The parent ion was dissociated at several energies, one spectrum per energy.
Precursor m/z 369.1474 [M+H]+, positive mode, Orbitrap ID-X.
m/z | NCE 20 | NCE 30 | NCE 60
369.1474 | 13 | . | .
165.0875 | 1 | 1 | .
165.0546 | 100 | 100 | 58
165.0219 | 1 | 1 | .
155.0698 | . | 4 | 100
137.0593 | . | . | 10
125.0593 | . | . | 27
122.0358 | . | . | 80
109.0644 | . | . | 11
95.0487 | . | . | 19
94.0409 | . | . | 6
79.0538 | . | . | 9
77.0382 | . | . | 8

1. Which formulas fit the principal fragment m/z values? 165.0546 C9H9O3+; 137.0593 C8H9O2+; 125.0593 C7H9O2+; 122.0358 C7H6O2+; 109.0644 C7H9O+; 95.0487 C6H7O+
2. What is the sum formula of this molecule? C17H24N2O5S
3. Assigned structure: COc1cc(OC)cc(C(=O)N2CCN(C3CCS(=O)(=O)C3)CC2)c1
